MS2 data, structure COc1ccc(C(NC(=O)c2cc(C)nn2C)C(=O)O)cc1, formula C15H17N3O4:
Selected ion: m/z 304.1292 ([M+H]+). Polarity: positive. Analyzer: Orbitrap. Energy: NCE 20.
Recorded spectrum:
30-100%	165.0546 [C9H9O3+] / 258.1236 [C14H16N3O2+] / 304.1291 [C15H18N3O4+]
5-30%	140.0818 [C6H10N3O+]
0-5%	123.0551 [C6H7N2O+] / 137.0596 [C8H9O2+] / 196.0717 [C8H10N3O3+]
